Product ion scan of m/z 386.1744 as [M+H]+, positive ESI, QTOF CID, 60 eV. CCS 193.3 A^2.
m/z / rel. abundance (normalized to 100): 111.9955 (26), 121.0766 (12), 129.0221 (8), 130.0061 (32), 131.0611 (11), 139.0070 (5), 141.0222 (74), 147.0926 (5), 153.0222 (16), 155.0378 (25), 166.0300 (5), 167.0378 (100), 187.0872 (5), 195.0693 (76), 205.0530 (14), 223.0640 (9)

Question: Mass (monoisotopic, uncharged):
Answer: 385.1669
Question: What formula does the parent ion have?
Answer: C20H25ClN5O+
Question: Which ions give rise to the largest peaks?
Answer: 195.0693 C10H12ClN2+; 167.0378 C8H8ClN2+; 141.0222 C6H6ClN2+
Question: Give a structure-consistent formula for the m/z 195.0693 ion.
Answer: C10H12ClN2+
Question: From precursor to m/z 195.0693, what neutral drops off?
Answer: C10H13N3O
Question: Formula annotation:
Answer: C20H24ClN5O
Question: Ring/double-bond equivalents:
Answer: 11
Question: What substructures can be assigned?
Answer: amide, aniline nitrogen, pyridine, piperidine, piperazine, aryl chloride
Question: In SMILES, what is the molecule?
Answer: O=C(C1CCCN(c2ncccc2Cl)C1)N1CCN(c2ccccn2)CC1
Question: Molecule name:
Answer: 1-[1-(3-chloropyridin-2-yl)piperidine-3-carbonyl]-4-(pyridin-2-yl)piperazine
